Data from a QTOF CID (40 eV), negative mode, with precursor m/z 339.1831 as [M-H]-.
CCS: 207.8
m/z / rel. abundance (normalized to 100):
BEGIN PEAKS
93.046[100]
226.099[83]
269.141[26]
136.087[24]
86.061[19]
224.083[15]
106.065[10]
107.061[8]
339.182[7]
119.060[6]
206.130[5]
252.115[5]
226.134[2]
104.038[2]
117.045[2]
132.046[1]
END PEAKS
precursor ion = C19H23N4O2-
fragments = 269.141 C15H17N4O-; 226.099 C13H12N3O-; 93.046 C5H5N2-
formula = C19H24N4O2
rdbe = 10
groups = amide, aniline nitrogen, benzene ring, pyridine
smiles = C(C)(C)C(=O)NCCNc1ccc(C(=O)Nc2ccc(C)cc2)cn1
